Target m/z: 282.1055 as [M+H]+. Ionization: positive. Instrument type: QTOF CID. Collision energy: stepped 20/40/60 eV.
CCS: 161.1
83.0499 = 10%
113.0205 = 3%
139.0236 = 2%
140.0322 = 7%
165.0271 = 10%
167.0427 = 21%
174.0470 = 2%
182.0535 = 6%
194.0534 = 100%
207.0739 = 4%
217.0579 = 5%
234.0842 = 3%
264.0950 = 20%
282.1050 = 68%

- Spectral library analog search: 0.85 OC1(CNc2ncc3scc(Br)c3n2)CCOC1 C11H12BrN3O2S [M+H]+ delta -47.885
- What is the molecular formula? C13H13F2N3O2
- Identify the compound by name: 3-{[(6,7-difluoroquinazolin-4-yl)amino]methyl}oxolan-3-ol
- What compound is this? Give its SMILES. OC1(CNc2ncnc3cc(F)c(F)cc23)CCOC1
